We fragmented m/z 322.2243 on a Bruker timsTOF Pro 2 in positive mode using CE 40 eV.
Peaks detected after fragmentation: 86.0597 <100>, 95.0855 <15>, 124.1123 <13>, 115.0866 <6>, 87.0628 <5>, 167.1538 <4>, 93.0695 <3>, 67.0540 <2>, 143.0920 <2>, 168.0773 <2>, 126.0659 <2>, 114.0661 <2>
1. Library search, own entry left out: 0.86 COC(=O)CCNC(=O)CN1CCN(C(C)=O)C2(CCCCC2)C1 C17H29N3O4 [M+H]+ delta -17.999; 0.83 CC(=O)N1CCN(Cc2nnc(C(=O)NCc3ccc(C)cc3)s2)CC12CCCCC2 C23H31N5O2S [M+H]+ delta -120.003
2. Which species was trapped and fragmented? [M+H]+
3. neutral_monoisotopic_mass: 321.2165
4. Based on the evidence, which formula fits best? C16H27N5O2
5. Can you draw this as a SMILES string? c1(N(C)C)noc(CN2CCN(C(C)=O)C3(CCCCC3)C2)n1
6. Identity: 1-(4-{[3-(dimethylamino)-1,2,4-oxadiazol-5-yl]methyl}-1,4-diazaspiro[5.5]undecan-1-yl)ethan-1-one
